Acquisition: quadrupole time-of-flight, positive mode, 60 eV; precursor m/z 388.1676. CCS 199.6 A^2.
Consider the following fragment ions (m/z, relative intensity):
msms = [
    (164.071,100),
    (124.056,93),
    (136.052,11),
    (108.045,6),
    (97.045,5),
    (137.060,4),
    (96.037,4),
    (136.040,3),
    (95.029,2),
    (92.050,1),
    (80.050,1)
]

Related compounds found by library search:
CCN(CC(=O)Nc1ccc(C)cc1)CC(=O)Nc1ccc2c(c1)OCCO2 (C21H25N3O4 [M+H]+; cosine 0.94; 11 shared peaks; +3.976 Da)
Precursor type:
[M+H]+
What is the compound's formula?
C20H22FN3O4
Degree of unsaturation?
11
Inferred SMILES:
c1cc(F)ccc1NC(=O)CN(CC)CC(=O)Nc1ccc2c(c1)OCCO2
